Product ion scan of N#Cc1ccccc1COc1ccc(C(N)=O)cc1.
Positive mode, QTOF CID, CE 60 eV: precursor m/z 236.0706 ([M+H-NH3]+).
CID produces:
"63.0239","3.8" [C5H3+] | "89.0385","100.0" [C7H5+] | "90.0337","10.4" [C6H4N+] | "116.0499","39.3" [C8H6N+] | "127.0540","2.3"
CCS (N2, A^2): 150.7
